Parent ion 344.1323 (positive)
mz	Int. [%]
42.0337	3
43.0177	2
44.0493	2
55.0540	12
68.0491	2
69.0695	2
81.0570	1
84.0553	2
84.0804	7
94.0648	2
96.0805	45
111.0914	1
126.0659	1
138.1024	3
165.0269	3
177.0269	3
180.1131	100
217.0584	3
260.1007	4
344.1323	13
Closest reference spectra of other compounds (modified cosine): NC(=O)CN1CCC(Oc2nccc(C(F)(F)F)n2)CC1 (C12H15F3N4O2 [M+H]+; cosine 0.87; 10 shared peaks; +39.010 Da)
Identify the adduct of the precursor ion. [M+H]+
So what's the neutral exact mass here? 343.1256
Deduce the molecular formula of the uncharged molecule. C14H16F3N5O2
What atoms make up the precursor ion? C14H17F3N5O2+
Major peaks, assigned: 260.1007 C11H13F3N3O+; 180.1131 C9H14N3O+; 96.0805 C6H10N+; 84.0804 C5H10N+; 55.0540 C4H7+
Indicative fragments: 84.0804 = tetrahydropyridinium (piperidine type)
What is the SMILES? Cc1nc(CN2CCC(Oc3nccc(C(F)(F)F)n3)CC2)no1
Which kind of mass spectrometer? Orbitrap ID-X
Which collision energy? NCE 15/20/60 merged
